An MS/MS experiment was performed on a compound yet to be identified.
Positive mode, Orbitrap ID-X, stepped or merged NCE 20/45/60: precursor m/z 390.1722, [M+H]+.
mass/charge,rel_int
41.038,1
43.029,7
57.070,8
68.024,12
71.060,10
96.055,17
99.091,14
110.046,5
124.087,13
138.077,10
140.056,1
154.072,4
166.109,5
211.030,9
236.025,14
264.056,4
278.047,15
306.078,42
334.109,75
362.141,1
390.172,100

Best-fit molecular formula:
C14H21F6N5O
Q: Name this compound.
N~2~-(sec-butyl)-N~4~,N~4~-diethyl-6-[2,2,2-trifluoro-1-(trifluoromethyl)ethoxy]-1,3,5-triazine-2,4-diamine
Structure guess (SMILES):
CCC(C)Nc1nc(OC(C(F)(F)F)C(F)(F)F)nc(N(CC)CC)n1
